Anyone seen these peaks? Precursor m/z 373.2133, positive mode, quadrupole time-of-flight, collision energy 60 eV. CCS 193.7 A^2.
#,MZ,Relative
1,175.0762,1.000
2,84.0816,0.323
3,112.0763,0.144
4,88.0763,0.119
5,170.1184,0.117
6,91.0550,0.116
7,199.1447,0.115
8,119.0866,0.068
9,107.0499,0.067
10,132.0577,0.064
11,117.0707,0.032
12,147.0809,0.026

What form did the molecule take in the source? [M+H]+
Possible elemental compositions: C21H28N2O4 (+3.0 ppm), C11H26F2N8O4 (+4.1 ppm), C17H34ClFO5 (-5.0 ppm), C21H31ClF2O (+7.7 ppm), C14H33FN4O2S2 (+8.4 ppm); 56 CHNOPSFCl formulas within 10 ppm
MolecularFormula: C21H28N2O4
Assigned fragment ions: 175.0762 C11H11O2+; 170.1184 C9H16NO2+; 112.0763 C6H10NO+; 88.0763 C4H10NO+; 84.0816 C5H10N+
Molecular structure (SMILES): O=C(c1cc2c(cc1O)CCCC2)N1CCCC(C(=O)N2CCOCC2)C1
